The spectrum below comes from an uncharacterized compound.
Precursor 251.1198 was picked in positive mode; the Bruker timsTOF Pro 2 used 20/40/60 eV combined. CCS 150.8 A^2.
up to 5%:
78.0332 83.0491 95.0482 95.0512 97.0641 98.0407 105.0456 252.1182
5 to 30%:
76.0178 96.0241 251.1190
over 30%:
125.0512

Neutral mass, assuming [M+H-H2O]+: 251.1198 + 17.0033 = 268.1231 Da.
The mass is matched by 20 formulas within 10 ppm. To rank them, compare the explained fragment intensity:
C13H17FN2O3 +2.9 ppm, 98%
C7H18FN6O2P +6.7 ppm, 93%
C8H20N4O4S +9.6 ppm, 86%
C13H17FN2O3 accounts for the largest share of fragment intensity and is selected (+2.9 ppm, RDBE 6).
Explained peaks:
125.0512 C6H6FN2+, loss of C7H10O2
98.0407 C5H5FN+, loss of C8H11NO2
96.0241 C5H3FN+, loss of C8H13NO2
76.0178 C5H2N+, loss of C8H14FNO2
Result: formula C13H17FN2O3, SMILES O=C(O)C(CNc1ncccc1F)C1CCOCC1
